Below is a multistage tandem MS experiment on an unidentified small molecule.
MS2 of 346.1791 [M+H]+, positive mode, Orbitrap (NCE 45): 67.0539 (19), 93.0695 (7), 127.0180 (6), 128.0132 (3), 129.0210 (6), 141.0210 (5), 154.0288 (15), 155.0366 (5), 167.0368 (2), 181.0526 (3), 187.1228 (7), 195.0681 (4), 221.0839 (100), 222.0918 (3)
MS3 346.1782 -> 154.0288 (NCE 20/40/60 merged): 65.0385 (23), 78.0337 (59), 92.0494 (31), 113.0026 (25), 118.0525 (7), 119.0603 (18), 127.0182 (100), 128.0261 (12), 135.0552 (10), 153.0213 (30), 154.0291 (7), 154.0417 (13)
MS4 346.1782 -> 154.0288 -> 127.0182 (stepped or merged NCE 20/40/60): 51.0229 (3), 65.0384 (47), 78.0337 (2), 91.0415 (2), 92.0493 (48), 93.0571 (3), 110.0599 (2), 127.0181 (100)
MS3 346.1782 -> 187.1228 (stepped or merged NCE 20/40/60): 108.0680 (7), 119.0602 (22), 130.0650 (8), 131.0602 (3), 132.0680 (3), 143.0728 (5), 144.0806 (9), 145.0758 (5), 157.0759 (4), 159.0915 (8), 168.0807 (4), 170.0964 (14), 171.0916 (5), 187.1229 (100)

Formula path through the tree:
C18H25ClN5+ -(C11H18N3)-> C7H7ClN2+ -(CHN)-> C6H6ClN+
C18H25ClN5+ -(C6H10ClN3)-> C12H15N2+
1. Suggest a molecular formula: C18H24ClN5
2. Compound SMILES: C1CC2CC(n3cc(C(C)(C)C)nn3)CC1N2c1ccncc1Cl
